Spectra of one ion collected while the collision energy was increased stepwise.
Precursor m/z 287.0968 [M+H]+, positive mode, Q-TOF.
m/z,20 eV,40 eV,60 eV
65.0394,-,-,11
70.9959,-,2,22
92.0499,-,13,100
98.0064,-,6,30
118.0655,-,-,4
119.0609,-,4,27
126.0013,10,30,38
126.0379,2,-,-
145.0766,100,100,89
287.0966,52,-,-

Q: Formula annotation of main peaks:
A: 145.0766 C9H9N2+, 126.0013 C5H4NOS+, 119.0609 C7H7N2+, 98.0064 C4H4NS+
Q: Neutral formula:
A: C14H14N4OS
Q: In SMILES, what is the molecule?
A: Cc1ncsc1C(=O)NC(C)c1nc2ccccc2[nH]1
